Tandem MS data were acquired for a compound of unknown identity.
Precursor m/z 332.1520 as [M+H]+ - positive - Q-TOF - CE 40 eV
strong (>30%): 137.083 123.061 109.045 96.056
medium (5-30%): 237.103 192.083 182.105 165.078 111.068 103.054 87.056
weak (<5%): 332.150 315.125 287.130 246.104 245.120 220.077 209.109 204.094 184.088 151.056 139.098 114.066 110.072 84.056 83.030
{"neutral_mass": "331.1445", "fragments": "123.061 C8H8F+, 109.045 C7H6F+, 96.056 C4H6N3+", "formula": "C16H18FN5O2", "smiles": "Cc1nnc2n1CC(C(N)=O)N(C(=O)CCc1ccc(F)cc1)C2"}
